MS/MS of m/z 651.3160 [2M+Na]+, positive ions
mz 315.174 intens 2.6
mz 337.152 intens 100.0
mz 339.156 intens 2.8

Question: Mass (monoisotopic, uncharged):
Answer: 314.1630
Question: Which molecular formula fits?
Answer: C18H22N2O3
Question: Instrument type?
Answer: Bruker timsTOF Pro 2
Question: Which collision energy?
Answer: 20 eV
Question: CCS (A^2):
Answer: 242.6
